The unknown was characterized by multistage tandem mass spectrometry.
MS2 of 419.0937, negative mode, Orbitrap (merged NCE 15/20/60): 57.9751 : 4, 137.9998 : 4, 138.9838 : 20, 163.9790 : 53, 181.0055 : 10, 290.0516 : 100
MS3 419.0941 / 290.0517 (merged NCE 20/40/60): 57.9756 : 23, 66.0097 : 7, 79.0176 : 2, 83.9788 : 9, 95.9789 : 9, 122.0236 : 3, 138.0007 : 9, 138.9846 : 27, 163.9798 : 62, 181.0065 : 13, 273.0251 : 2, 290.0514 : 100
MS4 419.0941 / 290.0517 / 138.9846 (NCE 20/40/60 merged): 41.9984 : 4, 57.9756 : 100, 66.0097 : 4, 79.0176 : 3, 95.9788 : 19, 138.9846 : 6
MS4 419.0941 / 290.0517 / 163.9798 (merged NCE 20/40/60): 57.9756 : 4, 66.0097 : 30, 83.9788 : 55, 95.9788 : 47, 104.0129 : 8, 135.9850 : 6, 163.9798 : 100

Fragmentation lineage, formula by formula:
C17H16FN6O4S-, minus C5H7NO3 gives C12H9FN5OS-, minus C7H9FN gives C5N4OS-
Question: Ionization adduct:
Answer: [M-H]-
Question: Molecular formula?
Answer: C17H17FN6O4S
Question: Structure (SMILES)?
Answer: CC(=O)NC(CSc1nc2c(=O)[nH]c(N)nc2n1Cc1ccc(F)cc1)C(=O)O
